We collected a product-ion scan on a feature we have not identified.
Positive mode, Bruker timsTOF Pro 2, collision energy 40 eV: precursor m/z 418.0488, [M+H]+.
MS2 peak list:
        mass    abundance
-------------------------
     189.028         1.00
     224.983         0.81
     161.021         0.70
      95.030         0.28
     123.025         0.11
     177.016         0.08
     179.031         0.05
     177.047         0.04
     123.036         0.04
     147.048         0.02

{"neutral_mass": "417.0406", "precursor_ion": "C16H12F4N3O4S+", "fragments": "224.983 C7H4F3O3S+, 161.021 C7H4F3O+, 95.030 C6H4F+", "formula": "C16H11F4N3O4S", "rdbe": "11", "groups": "sulfonamide; benzene ring; trifluoromethyl; aryl fluoride", "smiles": "O=S(=O)(NCc1noc(-c2cccc(F)c2)n1)c1ccc(OC(F)(F)F)cc1"}
